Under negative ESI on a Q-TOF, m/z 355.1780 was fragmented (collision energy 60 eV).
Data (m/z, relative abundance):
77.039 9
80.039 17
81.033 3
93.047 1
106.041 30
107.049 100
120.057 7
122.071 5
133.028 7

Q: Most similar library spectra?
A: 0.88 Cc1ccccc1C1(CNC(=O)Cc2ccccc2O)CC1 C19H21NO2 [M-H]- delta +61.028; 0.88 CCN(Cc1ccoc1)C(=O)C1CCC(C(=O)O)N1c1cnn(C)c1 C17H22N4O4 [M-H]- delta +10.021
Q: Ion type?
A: [M-H]-
Q: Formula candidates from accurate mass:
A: C19H24N4O3 (+1.2 ppm), C17H21FN8 (-5.7 ppm), C17H23F3N4O (+8.1 ppm); 51 CHNOPSFCl formulas within 10 ppm
Q: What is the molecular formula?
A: C19H24N4O3
Q: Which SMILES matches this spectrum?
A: CCN(Cc1ccccc1)C(=O)C1CCC(C(=O)O)N1c1cnn(C)c1
